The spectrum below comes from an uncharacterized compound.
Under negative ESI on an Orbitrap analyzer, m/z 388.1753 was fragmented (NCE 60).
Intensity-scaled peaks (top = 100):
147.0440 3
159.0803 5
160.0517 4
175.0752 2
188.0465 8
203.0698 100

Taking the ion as [M-H]-, the neutral mass is 388.1753 + 1.0073 = 389.1826 Da.
Accurate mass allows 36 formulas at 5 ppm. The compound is C21H27NO6 (-3.2 ppm, 9 rings plus double bonds).
Which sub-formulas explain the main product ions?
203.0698 C12H11O3-, loss of C9H15NO3
188.0465 C11H8O3-, loss of C10H18NO3
160.0517 C10H8O2-, loss of C11H18NO4
159.0803 C11H11O-, loss of C10H15NO5
Fragment-to-structure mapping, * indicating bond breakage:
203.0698 *Oc1ccc2c(CC)cc(=O)oc2c1C
160.0517 *c1ccc2c(*)cc(=O)oc2c1C
To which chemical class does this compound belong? Organic acids and derivatives > Carboxylic acids and derivatives
The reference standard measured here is EiM07-16861, C21H27NO6, CCc1cc(=O)oc2c(C)c(OC(C)C(=O)NC(CC(C)C)C(=O)O)ccc12.
